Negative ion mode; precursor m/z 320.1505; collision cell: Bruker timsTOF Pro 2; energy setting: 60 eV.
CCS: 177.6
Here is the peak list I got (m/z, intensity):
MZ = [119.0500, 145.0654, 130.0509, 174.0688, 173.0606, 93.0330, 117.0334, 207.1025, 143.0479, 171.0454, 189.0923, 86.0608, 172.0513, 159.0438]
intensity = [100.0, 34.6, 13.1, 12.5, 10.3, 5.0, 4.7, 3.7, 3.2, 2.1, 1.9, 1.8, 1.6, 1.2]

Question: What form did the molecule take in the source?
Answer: [M-H]-
Question: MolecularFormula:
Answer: C17H23NO5
Question: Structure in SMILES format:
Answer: COc1ccc(CCCCC(=O)N2CCOCC2C(=O)O)cc1
